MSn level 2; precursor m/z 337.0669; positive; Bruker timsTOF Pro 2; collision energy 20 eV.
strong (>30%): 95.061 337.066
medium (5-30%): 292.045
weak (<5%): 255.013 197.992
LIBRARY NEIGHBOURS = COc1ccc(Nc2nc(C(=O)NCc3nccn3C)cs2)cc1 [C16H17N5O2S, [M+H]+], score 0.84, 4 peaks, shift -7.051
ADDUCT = [M+H]+
FORMULA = C14H17BrN4O
PRECURSOR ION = C14H18BrN4O+
FRAGMENTS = 292.045 C13H15BrN3+, 95.061 C5H7N2+
SMILES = CN(Cc1nccn1C)C(C(N)=O)c1cccc(Br)c1
